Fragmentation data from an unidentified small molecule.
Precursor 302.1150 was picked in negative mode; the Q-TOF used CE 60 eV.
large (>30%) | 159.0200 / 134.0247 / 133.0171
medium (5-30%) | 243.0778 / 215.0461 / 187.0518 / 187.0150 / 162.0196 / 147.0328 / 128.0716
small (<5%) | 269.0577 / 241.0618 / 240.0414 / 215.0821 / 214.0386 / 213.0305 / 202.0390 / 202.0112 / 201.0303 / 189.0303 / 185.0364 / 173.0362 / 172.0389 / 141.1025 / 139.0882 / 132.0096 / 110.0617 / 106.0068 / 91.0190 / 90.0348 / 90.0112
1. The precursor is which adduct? [M-H]-
2. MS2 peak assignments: 243.0778 C13H11N2O3-; 215.0461 C11H7N2O3-; 187.0518 C10H7N2O2-; 187.0150 C9H3N2O3-; 162.0196 C8H4NO3-; 159.0200 C8H3N2O2-; 134.0247 C7H4NO2-; 133.0171 C7H3NO2-
3. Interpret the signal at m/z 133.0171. C7H3NO2-
4. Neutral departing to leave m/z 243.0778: C2H5NO
5. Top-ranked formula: C15H17N3O4
6. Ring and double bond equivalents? 9
7. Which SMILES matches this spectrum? CNC(=O)C1CCCCN1C(=O)c1ccc2oc(=O)[nH]c2c1
